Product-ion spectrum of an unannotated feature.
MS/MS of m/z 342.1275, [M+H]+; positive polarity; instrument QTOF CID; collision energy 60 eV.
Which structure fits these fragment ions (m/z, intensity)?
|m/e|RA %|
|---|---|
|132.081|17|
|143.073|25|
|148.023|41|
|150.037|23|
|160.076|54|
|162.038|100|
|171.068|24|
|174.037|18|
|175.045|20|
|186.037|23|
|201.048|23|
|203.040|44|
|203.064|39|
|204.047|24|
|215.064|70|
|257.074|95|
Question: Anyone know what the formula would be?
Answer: C18H19N3O2S
Question: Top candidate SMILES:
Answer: O=C1CCc2cc(-c3csc(CCN4CCCC4=O)n3)ccc2N1
